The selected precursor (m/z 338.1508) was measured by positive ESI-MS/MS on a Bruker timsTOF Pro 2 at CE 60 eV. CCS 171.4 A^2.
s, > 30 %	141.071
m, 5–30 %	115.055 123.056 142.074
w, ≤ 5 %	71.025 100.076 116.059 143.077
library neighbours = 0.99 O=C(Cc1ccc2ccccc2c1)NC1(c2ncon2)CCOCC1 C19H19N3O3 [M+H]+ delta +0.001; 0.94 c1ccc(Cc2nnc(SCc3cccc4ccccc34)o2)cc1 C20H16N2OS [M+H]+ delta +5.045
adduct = [M+H]+
neutral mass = 337.1426
formula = C19H19N3O3
smiles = O=C(Cc1cccc2ccccc12)NC1(c2ncon2)CCOCC1
name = 2-(naphthalen-1-yl)-N-[4-(1,2,4-oxadiazol-3-yl)oxan-4-yl]acetamide
